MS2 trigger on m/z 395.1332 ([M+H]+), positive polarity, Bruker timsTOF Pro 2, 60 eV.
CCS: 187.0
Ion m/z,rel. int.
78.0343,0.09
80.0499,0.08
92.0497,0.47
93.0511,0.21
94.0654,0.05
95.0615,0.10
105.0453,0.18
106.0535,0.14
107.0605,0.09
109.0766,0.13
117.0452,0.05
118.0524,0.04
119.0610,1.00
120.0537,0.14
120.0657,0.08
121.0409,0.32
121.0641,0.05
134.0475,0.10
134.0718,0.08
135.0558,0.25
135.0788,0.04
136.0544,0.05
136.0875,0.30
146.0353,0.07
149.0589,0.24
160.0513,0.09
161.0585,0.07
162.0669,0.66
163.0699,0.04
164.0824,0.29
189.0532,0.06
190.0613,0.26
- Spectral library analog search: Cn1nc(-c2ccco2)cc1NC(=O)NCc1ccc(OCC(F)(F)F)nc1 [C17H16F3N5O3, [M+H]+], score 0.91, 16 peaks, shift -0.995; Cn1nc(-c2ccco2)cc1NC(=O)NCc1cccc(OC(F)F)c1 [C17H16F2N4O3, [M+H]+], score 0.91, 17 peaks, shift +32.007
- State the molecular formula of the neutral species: C18H17F3N4O3
- Fragmentation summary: 190.0613 C9H8N3O2+; 164.0824 C8H10N3O+; 149.0589 C9H9O2+; 135.0558 C7H7N2O+; 92.0497 C6H6N+
- Suggested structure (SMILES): Cn1nc(-c2ccco2)cc1NC(=O)NCc1cccc(OCC(F)(F)F)c1
